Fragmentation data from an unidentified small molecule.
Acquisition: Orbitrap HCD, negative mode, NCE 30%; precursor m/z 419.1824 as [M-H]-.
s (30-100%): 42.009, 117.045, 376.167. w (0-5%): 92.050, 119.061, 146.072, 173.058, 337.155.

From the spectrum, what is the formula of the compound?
C22H24N6O3
Resolved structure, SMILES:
COc1ccc(C2C(C(=O)NCc3nnnn3-c3ccccc3)CCC(=O)N2C)cc1
